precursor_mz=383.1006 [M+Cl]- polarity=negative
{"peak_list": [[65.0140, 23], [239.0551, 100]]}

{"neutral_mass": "348.1310", "formula": "C16H15F3N6", "smiles": "Cc1c(CNc2cc(C(F)(F)F)nc(-c3cccnc3)n2)cnn1C", "instrument": "Orbitrap ID-X", "collision_energy": "NCE 60"}
